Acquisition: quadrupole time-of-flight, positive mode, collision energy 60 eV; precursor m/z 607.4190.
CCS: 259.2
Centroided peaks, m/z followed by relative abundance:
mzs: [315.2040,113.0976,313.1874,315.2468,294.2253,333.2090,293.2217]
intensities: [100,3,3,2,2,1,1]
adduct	[2M+Na]+
formula	C17H28N2O2
groups	urea; morpholine
smiles	C1CCC2(CC1)CN(C(=O)NC(C1CC1)C1CC1)CCO2
